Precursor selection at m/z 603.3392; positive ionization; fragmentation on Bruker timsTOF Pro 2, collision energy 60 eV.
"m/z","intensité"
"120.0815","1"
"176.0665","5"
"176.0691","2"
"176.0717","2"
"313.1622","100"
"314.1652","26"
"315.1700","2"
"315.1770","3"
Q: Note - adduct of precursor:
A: [2M+Na]+
Q: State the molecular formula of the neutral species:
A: C15H22N4O2
Q: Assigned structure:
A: c1(NC(=O)C2CCCN(C(C)=O)C2)nccnc1C(C)C
